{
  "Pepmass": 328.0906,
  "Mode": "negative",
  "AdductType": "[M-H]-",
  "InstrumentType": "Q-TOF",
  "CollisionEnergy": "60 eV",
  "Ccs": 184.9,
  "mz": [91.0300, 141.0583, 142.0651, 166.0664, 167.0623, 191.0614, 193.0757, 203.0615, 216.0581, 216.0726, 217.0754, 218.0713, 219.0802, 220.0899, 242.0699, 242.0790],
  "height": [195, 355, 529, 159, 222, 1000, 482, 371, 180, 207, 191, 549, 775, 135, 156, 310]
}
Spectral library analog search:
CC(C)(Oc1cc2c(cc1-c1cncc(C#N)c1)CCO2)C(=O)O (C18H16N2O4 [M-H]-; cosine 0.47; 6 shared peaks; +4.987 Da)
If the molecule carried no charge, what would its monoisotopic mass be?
329.0976
Neutral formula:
C17H13F2N3O2
Annotated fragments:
218.0713 C14H8N3-, 203.0615 C14H7N2-, 91.0300 C5H3N2-
Structure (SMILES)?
O=C(O)c1ccc2nc(C=Cc3cnn(CC(F)F)c3)ccc2c1
